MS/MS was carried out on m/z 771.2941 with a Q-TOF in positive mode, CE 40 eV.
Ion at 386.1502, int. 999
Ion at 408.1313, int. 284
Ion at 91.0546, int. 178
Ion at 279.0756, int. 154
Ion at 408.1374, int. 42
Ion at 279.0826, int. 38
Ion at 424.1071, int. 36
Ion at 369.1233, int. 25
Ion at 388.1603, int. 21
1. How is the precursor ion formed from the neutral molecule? [2M+H]+
2. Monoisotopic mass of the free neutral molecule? 385.1426
3. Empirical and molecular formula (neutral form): C23H19N3O3
4. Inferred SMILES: O=C(NCc1ccccc1)c1cccc(OCc2nnc(-c3ccccc3)o2)c1
